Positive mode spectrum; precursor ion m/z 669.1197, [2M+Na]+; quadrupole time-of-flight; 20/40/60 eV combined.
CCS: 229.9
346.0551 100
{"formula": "C15H17NO3S2"}
